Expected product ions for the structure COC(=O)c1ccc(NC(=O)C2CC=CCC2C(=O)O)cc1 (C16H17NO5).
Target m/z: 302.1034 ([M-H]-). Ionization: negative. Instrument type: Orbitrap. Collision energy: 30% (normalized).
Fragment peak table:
107.050 5
135.032 4
150.055 100
151.039 27
258.113 3
